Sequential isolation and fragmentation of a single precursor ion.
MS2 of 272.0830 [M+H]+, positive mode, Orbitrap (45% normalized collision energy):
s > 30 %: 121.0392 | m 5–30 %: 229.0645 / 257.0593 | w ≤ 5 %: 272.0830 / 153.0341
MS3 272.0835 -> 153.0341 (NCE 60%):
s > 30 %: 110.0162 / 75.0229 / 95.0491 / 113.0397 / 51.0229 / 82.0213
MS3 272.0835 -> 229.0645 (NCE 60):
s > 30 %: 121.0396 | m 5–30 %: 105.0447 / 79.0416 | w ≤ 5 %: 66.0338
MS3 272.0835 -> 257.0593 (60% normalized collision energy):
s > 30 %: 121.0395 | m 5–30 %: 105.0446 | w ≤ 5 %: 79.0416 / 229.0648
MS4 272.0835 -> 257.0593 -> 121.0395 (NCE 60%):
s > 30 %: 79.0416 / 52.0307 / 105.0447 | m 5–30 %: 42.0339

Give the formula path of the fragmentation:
C14H11FN3O2+ -(C2H3O)-> C12H8FN3O+
C14H11FN3O2+ -(CH3)-> C13H8FN3O2+
Formula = C14H10FN3O2
Smiles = COc1cccc(-c2nc(-c3ccncc3)no2)c1F
